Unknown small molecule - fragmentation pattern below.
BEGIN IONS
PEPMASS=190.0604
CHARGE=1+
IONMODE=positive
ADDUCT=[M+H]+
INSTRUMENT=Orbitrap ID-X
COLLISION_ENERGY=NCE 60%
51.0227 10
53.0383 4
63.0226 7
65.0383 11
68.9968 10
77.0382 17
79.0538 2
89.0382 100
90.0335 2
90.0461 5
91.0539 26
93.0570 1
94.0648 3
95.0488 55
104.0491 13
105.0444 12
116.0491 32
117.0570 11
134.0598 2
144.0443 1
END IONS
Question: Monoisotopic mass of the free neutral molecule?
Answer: 189.0538
Question: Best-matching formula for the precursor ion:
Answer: C9H8N3O2+
Question: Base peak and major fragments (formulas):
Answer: 77.0382 C6H5+
Question: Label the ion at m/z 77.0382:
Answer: C6H5+
Question: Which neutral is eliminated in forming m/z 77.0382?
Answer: C3H3N3O2
Question: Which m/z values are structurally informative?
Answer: 77.0382 = phenyl
Question: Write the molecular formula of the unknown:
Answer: C9H7N3O2
Question: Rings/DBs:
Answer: 8
Question: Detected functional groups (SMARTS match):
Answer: carboxylic acid, benzene ring
Question: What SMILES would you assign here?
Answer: O=C(O)c1cn(-c2ccccc2)nn1
